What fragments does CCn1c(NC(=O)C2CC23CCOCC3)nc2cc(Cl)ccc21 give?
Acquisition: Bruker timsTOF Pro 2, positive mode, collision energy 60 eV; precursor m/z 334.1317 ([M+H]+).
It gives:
77.040   361, 79.055   30
91.055   301, 93.071   53
105.045   46, 132.056   45
133.064   671, 146.072   36
159.044   33, 161.095   65
167.025   652, 168.033   999
181.041   21, 194.012   72
196.065   555
